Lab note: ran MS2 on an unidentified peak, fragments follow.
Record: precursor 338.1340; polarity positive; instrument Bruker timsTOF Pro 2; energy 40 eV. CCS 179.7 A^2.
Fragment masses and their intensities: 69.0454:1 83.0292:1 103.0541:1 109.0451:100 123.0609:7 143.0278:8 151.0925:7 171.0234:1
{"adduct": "[M+H]+", "formula": "C16H20FN3O2S", "smiles": "Cc1noc(CSCC(=O)NC(c2ccc(F)cc2)C(C)C)n1"}
